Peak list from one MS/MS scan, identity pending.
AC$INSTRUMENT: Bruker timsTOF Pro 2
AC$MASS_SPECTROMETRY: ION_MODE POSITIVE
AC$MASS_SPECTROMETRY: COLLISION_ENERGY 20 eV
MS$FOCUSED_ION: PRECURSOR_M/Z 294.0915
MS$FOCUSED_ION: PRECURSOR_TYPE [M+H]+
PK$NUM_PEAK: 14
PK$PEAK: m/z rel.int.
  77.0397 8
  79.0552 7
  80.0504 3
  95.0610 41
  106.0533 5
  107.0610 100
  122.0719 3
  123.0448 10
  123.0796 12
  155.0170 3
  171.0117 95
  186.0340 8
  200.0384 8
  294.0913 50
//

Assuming [M+H]+, what neutral mass results? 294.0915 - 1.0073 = 293.0842 Da.
43 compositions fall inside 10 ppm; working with C13H15N3O3S (+2.8 ppm; RDBE 8).
Candidate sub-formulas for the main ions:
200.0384 C8H10NO3S+, loss of C5H6N2
186.0340 C6H8N3O2S+, loss of C7H8O
171.0117 C7H7O3S+, loss of C6H9N3
107.0610 C6H7N2+, loss of C7H9NO3S
95.0610 C5H7N2+, loss of C8H9NO3S
79.0552 C6H7+, loss of C7H9N3O3S
77.0397 C6H5+, loss of C7H11N3O3S; phenyl
Substructure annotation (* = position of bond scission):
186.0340 *S(=O)(=O)N1CC(c2cc[nH]n2)C1
171.0117 *S(=O)(=O)c1ccccc1OC
107.0610 *CC(C*)c1cc[nH]n1
79.0552 *c1ccccc1*
Structure: COc1ccccc1S(=O)(=O)N1CC(c2cc[nH]n2)C1 (C13H15N3O3S).
